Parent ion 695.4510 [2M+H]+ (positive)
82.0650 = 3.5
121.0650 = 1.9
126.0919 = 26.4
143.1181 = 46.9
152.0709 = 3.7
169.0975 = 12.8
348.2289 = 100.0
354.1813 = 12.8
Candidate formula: C19H29N3O3
Give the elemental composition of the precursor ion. C38H59N6O6+
Translate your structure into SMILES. COc1ccc(CCC(C)NC(=O)N2CCC(CC(N)=O)CC2)cc1
Which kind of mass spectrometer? Bruker timsTOF Pro 2
Collision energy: 20/40/60 eV combined
CCS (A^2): 259.3
